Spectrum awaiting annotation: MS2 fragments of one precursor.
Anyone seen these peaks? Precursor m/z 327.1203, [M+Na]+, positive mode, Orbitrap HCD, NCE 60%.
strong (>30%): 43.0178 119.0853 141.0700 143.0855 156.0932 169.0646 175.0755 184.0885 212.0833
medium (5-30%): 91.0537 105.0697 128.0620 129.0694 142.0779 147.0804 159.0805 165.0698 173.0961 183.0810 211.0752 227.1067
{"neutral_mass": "304.1311", "precursor_ion": "C17H20NaO5+", "fragments": "212.0833 C14H12O2+, 175.0755 C11H11O2+, 143.0855 C11H11+, 119.0853 C9H11+, 43.0178 C2H3O+", "formula": "C17H20O5", "rdbe": "8", "class": "Organoheterocyclic compounds > Naphthofurans", "np_class": "Terpenoids / Sesquiterpenoids / Eremophilane sesquiterpenoids", "groups": "ester, ketone, furan, epoxide", "smiles": "CC(=O)OC1c2c(C)coc2C(=O)C23OC2CCC(C)C13C"}
